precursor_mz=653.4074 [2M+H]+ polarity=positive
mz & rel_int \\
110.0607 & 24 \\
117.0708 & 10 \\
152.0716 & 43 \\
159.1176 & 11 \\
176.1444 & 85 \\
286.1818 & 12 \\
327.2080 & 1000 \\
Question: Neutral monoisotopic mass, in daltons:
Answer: 326.1994
Question: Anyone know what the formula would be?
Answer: C20H26N2O2
Question: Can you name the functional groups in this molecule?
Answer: amide, benzene ring
Question: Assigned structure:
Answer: Cc1noc(C)c1CCC(=O)N1CC(c2ccccc2)(C(C)C)C1
Question: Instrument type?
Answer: Bruker timsTOF Pro 2
Question: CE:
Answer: 20/40/60 eV combined
Question: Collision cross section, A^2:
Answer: 259.5
